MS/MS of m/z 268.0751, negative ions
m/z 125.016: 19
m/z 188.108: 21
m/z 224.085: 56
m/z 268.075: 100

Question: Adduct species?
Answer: [M-H]-
Question: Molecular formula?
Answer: C13H16ClNO3
Question: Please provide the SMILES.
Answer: Cc1c(Cl)cccc1C(=O)NC(C(=O)O)C(C)C
Question: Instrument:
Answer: Bruker timsTOF Pro 2
Question: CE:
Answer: 20/40/60 eV combined
Question: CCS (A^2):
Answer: 164.8
